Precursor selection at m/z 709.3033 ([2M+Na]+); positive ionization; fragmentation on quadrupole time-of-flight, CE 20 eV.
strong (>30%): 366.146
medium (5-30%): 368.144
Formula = C15H25N3O4S
